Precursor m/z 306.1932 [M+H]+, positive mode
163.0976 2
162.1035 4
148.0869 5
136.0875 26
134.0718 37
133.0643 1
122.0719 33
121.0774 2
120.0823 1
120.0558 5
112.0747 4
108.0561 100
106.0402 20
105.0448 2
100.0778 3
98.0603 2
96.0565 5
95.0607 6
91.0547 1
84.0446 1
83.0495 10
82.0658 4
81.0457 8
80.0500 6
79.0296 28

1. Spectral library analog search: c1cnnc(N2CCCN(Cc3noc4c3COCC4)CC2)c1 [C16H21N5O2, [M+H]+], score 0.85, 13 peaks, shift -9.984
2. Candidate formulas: C15H23N5O2 (+2.5 ppm), C10H23F4N5O (+6.7 ppm), C14H27NO6 (+6.8 ppm); 10 CHNOPSFCl formulas within 10 ppm
3. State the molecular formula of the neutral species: C15H23N5O2
4. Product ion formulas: 136.0875 C7H10N3+, 134.0718 C7H8N3+, 122.0719 C6H8N3+, 108.0561 C5H6N3+, 79.0296 C4H3N2+
5. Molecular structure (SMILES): c1ccnc(N2CCCN(C(=O)C3CCC(CN)O3)CC2)n1
6. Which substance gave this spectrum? 1-[(2R,5S)-5-[4-(pyrimidin-2-yl)-1,4-diazepane-1-carbonyl]oxolan-2-yl]methanamine
7. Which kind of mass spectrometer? Bruker timsTOF Pro 2
8. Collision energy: 60 eV
9. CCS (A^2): 169.7
